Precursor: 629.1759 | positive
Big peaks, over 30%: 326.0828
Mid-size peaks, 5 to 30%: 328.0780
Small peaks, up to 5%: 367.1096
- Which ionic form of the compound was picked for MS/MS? [2M+Na]+
- Identify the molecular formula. C16H17NO3S
- Precursor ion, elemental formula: C32H34N2NaO6S2+
- Instrument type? Bruker timsTOF Pro 2
- Which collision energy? 20/40/60 eV combined
- CCS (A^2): 253.6
